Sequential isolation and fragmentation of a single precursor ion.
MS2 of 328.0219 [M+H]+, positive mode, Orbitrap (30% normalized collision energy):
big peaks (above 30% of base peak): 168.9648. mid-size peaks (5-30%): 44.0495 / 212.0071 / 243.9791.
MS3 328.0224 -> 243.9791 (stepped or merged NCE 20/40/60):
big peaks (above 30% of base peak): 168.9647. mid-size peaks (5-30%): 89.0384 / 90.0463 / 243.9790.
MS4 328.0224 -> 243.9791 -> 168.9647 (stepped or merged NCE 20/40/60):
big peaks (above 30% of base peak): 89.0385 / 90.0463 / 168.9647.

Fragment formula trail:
C11H15BrN5S+ -(C2H4N4)-> C9H11BrNS+ -(C2H5NS)-> C7H6Br+
Chemical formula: C11H14BrN5S. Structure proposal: Cn1nnnc1SCCNCc1ccc(Br)cc1.
